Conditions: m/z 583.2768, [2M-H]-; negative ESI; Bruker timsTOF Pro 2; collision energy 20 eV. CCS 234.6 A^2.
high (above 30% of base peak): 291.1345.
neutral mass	292.1423
formula	C15H20N2O4
fragments	291.1345 C15H19N2O4-
